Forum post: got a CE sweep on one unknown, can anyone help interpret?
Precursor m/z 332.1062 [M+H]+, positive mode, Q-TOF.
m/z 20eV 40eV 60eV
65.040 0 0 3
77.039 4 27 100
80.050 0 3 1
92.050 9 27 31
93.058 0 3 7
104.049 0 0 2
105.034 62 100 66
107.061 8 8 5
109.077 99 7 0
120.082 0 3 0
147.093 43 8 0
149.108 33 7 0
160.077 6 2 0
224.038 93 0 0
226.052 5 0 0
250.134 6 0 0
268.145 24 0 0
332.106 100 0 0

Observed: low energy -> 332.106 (C16H18N3O3S+) base peak; high energy -> 77.039 (C6H5+) base peak.
Formula: C16H17N3O3S
Smiles: O=C(c1ccccc1)N1CC(S(=O)(=O)NCc2ccccn2)C1
Name: 1-benzoyl-N-[(pyridin-2-yl)methyl]azetidine-3-sulfonamide
